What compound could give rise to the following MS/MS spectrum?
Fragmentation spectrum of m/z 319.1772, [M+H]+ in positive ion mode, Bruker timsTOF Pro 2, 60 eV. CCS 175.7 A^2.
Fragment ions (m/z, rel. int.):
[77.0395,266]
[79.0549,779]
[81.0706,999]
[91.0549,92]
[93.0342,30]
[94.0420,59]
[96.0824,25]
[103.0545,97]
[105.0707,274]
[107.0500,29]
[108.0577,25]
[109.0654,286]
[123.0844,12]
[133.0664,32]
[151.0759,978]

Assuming [M+H]+, what neutral mass results? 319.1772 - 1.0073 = 318.1699 Da.
Even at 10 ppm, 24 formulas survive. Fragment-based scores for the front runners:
C9H22N10OS +0.1 ppm, 100%
C16H22N4O3 +2.3 ppm, 100%
C10H23N8O2P +5.5 ppm, 100%
C9H19FN10O2 +7.2 ppm, 100%
C11H20F2N8O -9.1 ppm, 100%
Parsimony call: C16H22N4O3 (+2.3 ppm, RDBE 8) beats C9H22N10OS, which covers the fragments equally but needs more heteroatom kinds.
Fragment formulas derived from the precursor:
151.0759 C9H11O2+, loss of C7H12N4O
109.0654 C7H9O+, loss of C9H14N4O2
105.0707 C8H9+, loss of C8H14N4O3
81.0706 C6H9+, loss of C10H14N4O3
79.0549 C6H7+, loss of C10H16N4O3
Fragment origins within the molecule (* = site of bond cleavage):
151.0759 *C(=O)c1cc(C(C)C)oc1C
The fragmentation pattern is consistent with Cc1oc(C(C)C)cc1C(=O)N1CCOC(Cn2ccnn2)C1, formula C16H22N4O3.
